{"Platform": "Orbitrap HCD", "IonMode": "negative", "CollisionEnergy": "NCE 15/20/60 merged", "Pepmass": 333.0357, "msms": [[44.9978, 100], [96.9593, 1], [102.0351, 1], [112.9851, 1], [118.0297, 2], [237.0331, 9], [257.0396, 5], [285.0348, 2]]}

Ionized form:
[M+HCOO]-
Monoisotopic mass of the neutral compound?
288.0380
Neutral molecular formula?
C11H10F2N2O3S
functional_groups:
nitrile, sulfonamide, benzene ring
Top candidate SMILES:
N#Cc1ccc(S(=O)(=O)N2CC(OC(F)F)C2)cc1
